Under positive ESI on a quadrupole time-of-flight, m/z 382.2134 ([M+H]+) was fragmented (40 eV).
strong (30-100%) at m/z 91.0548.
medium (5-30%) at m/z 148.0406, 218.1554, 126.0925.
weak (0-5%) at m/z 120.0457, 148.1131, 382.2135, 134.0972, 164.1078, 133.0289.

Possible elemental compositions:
C22H27N3O3 (+2.3 ppm), C12H25F6N7 (-3.8 ppm), C11H27N9O6 (-6.0 ppm); 51 CHNOPSFCl formulas within 10 ppm
Formula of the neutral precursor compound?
C22H27N3O3
Q: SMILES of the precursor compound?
CCC(NC(=O)c1cccc(C(N)=O)c1)C1CN(Cc2ccccc2)CCO1
